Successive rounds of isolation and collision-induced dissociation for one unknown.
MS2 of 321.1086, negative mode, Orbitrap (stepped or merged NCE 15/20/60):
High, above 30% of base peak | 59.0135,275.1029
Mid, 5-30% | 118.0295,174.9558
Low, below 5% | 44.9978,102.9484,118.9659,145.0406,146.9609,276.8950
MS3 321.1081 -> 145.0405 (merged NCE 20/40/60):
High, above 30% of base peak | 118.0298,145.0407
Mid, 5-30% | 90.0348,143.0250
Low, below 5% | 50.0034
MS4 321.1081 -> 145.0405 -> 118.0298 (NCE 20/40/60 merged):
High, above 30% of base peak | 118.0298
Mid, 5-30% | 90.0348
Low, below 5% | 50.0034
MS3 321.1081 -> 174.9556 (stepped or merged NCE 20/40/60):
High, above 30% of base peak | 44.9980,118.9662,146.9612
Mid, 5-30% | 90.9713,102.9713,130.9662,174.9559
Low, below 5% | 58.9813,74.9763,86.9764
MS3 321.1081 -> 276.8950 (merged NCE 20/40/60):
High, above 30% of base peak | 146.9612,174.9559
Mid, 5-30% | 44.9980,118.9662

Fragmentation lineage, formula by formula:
C15H17N2O6- -(C7H12O5)-> C8H5N2O- -(CHN)-> C7H4NO-
Question: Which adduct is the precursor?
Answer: [M+HCOO]-
Question: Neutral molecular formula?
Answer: C14H16N2O4
Question: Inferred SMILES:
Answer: CC(=O)N(O)C1c2cc(C#N)ccc2OC(C)(C)C1O
